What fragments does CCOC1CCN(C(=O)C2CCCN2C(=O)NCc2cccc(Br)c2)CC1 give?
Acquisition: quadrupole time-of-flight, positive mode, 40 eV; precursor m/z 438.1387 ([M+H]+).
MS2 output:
[281.030] 0.058 C12H14BrN2O+
[253.156] 0.731 C13H21N2O3+
[227.176] 0.535 C12H23N2O2+
[225.160] 0.052 C12H21N2O2+
[179.083] 0.033 C9H11N2O2+
[156.103] 0.493 C8H14NO2+
[151.087] 0.020 C8H11N2O+
[130.123] 1.000 C7H16NO+
[128.071] 0.193 C6H10NO2+
[112.113] 0.072 C7H14N+
[84.081] 0.439 C5H10N+
[70.066] 0.531 C4H8N+
